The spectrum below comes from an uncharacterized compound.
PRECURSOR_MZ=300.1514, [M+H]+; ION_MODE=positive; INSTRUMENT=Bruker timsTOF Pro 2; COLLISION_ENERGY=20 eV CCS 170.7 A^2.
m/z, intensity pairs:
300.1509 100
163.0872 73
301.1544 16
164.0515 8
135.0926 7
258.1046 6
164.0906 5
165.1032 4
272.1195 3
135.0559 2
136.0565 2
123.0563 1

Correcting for [M+H]+, the parent compound comes out at 300.1514 - 1.0073 = 299.1441 Da.
Elemental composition C17H18FN3O (+2.5 ppm, RDBE 10), picked from 25 formulas within 10 ppm.
Breaking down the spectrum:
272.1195 C15H15FN3O+, loss of ethylene (C2H4)
258.1046 C14H13FN3O+, loss of C3H6
165.1032 C9H13N2O+, loss of C8H6FN
164.0515 C9H7FNO+, loss of C8H12N2
163.0872 C9H11N2O+, loss of C8H8FN
Substructure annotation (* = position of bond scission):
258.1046 *C(*)c1nn(C)cc1C(=O)N1CCc2cc(F)ccc21
165.1032 *C(=O)c1cn(C)nc1C1CCC1
164.0515 *C(=O)N1CCc2cc(F)ccc21
163.0872 *C(=O)c1cn(C)nc1C1CCC1
Conclusion: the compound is Cn1cc(C(=O)N2CCc3cc(F)ccc32)c(C2CCC2)n1, formula C17H18FN3O.
